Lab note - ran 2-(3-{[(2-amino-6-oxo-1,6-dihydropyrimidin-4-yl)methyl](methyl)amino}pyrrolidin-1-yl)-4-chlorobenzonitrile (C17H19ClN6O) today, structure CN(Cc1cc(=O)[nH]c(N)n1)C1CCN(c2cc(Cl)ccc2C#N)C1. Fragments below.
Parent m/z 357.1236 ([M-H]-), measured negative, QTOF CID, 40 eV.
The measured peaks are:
tall	151.007 [C7H4ClN2-]	151.087	123.044	111.055 [C5H7N2O-]	177.022 [C9H6ClN2-]	315.102 [C16H16ClN4O-]
medium	193.109 [C9H13N4O-]	153.077 [C6H9N4O-]	357.124 [C17H18ClN6O-]	136.064	150.103 [C8H12N3-]	273.091
Ion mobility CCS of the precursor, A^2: 190.9
